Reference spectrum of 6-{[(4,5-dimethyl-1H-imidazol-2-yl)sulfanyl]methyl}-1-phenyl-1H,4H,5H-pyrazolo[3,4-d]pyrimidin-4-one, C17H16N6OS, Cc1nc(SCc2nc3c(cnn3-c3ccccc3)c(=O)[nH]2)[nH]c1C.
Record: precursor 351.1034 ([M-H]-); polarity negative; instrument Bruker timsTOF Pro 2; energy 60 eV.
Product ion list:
strong (>30%): 141.0459
medium (5-30%): 225.0783 184.0513 126.0255 117.0457
weak (<5%): 125.0177 65.0146 64.0069
Collision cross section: 186.7
